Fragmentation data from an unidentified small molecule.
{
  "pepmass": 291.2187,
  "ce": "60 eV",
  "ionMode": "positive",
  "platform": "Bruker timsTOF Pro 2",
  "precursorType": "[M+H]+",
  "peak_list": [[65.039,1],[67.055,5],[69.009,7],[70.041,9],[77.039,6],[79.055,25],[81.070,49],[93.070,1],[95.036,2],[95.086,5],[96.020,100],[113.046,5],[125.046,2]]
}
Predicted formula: C16H26N4O. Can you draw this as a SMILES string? CC(C)(C)n1cnc(C(=O)N2CCCC23CCCCC3)n1.
